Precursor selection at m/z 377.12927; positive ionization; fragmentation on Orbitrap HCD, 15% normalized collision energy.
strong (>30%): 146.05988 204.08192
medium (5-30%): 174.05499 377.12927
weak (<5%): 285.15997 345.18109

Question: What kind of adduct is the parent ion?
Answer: [M+H]+
Question: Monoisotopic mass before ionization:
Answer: 376.1223
Question: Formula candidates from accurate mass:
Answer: C14H27ClFO6P (+0.6 ppm), C22H17FN2O3 (-0.9 ppm), C13H25FO9S (+4.4 ppm); 65 CHNOPSFCl formulas within 5 ppm
Question: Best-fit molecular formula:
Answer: C22H17FN2O3
Question: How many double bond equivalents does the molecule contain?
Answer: 15
Question: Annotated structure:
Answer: O=C1CC(C(=O)Nc2c(F)cccc2Oc2ccccc2)c2ccccc2N1
